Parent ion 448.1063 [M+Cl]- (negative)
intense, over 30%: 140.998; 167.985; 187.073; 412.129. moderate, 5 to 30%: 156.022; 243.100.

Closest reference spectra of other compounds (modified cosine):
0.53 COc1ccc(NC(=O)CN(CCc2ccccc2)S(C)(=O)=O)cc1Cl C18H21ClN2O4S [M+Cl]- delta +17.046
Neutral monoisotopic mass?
413.1367
Candidate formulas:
C20H23F3NO3P (+0.3 ppm), C19H20ClN7O2 (+0.5 ppm), C11H26F2N3O9P (-1.4 ppm), C15H21FN7O4P (-1.9 ppm), C17H19N9O2S (-3.3 ppm); 82 CHNOPSFCl formulas within 5 ppm
From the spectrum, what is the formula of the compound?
C19H20ClN7O2
Precursor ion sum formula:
C19H20Cl2N7O2-
Fragment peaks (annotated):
412.129 C19H19ClN7O2-, 243.100 C11H11N6O-, 156.022 C7H7ClNO-
Structure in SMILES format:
COc1ccc(Cl)cc1NC(=O)C1CCCN(c2cc(-n3cncn3)ncn2)C1
Instrument:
Orbitrap ID-X, MSn scans merged into one pseudo-MS2
CE:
NCE 15/20/40/60 merged
